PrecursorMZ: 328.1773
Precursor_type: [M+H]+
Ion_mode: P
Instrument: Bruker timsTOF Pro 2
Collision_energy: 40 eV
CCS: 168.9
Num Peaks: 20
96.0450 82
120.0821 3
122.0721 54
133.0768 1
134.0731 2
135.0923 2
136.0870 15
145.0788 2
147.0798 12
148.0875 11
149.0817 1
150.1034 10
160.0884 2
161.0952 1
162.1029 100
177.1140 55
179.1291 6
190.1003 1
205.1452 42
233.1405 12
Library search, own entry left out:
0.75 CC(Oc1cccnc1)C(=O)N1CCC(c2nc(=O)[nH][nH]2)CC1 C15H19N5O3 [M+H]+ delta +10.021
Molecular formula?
C17H21N5O2
Main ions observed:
177.1140 C9H13N4+; 162.1029 C9H12N3+; 96.0450 C5H6NO+
Inferred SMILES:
CC(Oc1cccnc1)C(=O)N1CCCC(c2ccnc(N)n2)C1
